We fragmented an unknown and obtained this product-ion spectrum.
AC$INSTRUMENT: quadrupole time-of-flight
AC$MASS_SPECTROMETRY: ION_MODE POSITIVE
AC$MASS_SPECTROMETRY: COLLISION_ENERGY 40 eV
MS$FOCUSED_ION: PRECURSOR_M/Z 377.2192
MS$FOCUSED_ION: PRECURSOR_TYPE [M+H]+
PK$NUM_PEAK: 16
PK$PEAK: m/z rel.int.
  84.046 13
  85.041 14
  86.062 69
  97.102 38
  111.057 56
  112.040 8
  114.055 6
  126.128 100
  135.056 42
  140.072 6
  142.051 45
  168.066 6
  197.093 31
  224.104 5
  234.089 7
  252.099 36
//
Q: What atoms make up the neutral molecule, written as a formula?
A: C19H28N4O4
Q: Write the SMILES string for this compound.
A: C1(c2nnc(C)o2)CC(O)CN1C(=O)C1CC(=O)N(C2CCC(C)CC2)C1
